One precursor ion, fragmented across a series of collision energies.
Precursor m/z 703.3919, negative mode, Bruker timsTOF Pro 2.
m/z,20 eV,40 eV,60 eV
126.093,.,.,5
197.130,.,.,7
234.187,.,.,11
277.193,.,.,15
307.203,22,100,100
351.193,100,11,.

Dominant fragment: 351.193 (C18H27N2O5-) at low energy, 307.203 (C17H27N2O3-) at high energy.
{"adduct": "[2M-H]-", "fragments": "351.193 C18H27N2O5-; 307.203 C17H27N2O3-; 277.193 C16H25N2O2-; 234.187 C15H24NO-", "formula": "C18H28N2O5", "smiles": "N1(C(=O)C(C(=O)O)C2CCCC2)CCC(C2OCCC2C(N)=O)CC1", "name": "3-{4-[(2R,3S)-3-carbamoyloxolan-2-yl]piperidin-1-yl}-2-cyclopentyl-3-oxopropanoic acid"}
